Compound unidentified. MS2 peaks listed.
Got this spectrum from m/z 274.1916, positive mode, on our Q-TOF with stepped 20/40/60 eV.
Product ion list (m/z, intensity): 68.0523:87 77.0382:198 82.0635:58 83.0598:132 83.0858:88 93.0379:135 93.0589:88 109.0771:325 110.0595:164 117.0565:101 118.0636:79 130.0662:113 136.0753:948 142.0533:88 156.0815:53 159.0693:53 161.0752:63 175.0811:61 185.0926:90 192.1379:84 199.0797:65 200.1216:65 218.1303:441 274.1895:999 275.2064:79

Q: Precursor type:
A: [M+H]+
Q: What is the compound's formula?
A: C16H23N3O
Q: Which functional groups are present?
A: aniline nitrogen; benzene ring; pyrazole
Q: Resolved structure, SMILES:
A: CCC(C)Oc1cccc(NC(C)c2cnn(C)c2)c1
